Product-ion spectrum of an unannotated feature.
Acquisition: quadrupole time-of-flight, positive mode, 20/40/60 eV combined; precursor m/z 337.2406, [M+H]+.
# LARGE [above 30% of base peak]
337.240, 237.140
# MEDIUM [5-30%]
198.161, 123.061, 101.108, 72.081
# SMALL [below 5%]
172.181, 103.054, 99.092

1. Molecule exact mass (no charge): 336.2325
2. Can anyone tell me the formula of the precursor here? C18H30FN4O+
3. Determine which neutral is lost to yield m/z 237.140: C5H12N2
4. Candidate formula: C18H29FN4O
5. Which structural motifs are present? tertiary amine; urea; benzene ring; piperazine; aryl fluoride
6. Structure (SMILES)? CN1CCN(C(C)(C)CNC(=O)NCCc2ccc(F)cc2)CC1
7. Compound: 1-[2-(4-fluorophenyl)ethyl]-3-[2-methyl-2-(4-methylpiperazin-1-yl)propyl]urea
